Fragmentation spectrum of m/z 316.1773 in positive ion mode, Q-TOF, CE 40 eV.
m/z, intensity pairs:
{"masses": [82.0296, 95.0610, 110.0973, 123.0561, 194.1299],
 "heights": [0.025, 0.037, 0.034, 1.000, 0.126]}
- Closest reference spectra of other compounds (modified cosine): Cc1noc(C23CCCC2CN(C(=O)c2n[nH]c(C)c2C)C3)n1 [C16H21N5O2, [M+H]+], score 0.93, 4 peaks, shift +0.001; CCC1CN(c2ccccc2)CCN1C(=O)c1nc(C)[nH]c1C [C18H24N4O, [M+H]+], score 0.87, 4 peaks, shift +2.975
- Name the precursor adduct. [M+H]+
- Theoretical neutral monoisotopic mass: 315.1695
- Which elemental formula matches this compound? C16H21N5O2
- Determine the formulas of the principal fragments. 194.1299 C10H16N3O+, 123.0561 C6H7N2O+, 110.0973 C7H12N+, 95.0610 C5H7N2+
- Predicted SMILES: Cc1noc(C23CCCC2CN(C(=O)c2nc(C)[nH]c2C)C3)n1
